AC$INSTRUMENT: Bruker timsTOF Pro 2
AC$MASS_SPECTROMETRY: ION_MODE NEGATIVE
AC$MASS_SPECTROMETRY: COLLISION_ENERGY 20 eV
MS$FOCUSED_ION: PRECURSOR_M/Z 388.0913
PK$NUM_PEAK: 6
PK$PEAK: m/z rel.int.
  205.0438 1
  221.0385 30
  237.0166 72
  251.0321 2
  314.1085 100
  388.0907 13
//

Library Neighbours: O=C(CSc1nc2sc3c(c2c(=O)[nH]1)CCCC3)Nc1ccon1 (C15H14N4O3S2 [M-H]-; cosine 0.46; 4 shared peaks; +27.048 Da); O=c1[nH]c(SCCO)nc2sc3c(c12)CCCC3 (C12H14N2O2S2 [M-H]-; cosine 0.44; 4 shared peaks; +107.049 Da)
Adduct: [M-H]-
Candidate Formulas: C17H19N5O2S2 (+1.4 ppm), C21H18ClF2NO2 (-2.1 ppm), C10H21Cl2F4N5O2 (-5.8 ppm), C14H20ClF4N3OS (+8.7 ppm), C10H17F6N3O6 (-9.2 ppm); 156 CHNOPSFCl formulas within 10 ppm
Formula: C17H19N5O2S2
Smiles: Cc1cc(NC(=O)CSc2nc3sc4c(c3c(=O)n2C)CCC4)n(C)n1
